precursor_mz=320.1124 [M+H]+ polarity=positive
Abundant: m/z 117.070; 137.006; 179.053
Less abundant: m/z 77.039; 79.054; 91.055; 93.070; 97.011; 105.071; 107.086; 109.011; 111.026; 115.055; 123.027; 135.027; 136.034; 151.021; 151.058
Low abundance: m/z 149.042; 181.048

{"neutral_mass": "319.1042", "candidate_formulas": "C17H18FNO2S (+2.8 ppm), C9H22FN3O4S2 (+4.8 ppm), C20H17NOS (+6.4 ppm), C11H18ClF4N3O (-7.3 ppm), C8H17F3N5O3P (+9.4 ppm); 54 CHNOPSFCl formulas within 10 ppm", "formula": "C17H18FNO2S", "fragments": "179.053 C10H11OS+; 137.006 C7H5OS+; 91.055 C7H7+", "groups": "amide; methoxy; benzene ring; thiophene; aryl fluoride", "smiles": "COc1cccc(F)c1NC(=O)c1cc2c(s1)CCC(C)C2", "instrument": "Bruker timsTOF Pro 2", "collision_energy": "60 eV", "ccs": "172.5"}
